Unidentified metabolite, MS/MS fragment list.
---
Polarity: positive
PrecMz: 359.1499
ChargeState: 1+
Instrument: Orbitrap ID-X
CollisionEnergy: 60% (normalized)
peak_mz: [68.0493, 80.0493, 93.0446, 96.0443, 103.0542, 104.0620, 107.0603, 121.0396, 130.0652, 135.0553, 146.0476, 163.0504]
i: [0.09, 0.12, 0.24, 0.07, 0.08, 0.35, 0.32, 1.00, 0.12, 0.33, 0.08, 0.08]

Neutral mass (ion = [M+H]+): 359.1499 - 1.0073 = 358.1426 Da.
5 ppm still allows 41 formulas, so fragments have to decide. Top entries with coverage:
C11H16F2N10O2 +0.1 ppm, 100%
C13H22N6O4S +0.8 ppm, 100%
C21H18N4O2 -1.0 ppm, 100%
C12H20FN8O2P -1.3 ppm, 100%
C18H19FN4O3 -4.2 ppm, 100%
Tied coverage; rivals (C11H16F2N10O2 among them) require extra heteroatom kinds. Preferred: C21H18N4O2, -1.0 ppm, RDBE 15.
Candidate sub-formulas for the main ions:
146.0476 C8H6N2O+, loss of C13H13N2O
130.0652 C9H8N+, loss of C12H11N3O2
104.0620 C8H8+, loss of C13H11N4O2
103.0542 C8H7+, loss of C13H12N4O2
96.0443 C5H6NO+, loss of C16H13N3O
93.0446 C5H5N2+, loss of C16H14N2O2
80.0493 C5H6N+, loss of C16H13N3O2
68.0493 C4H6N+, loss of C17H13N3O2
Cleaved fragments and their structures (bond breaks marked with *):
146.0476 *c1cc(-c2cccnc2*)on1
104.0620 *Cc1ccc(C*)cc1
103.0542 *Cc1ccc(C*)cc1
96.0443 *Oc1ccccn1
Compound: Nc1ncccc1-c1cc(Cc2ccc(COc3ccccn3)cc2)no1; Formula: C21H18N4O2
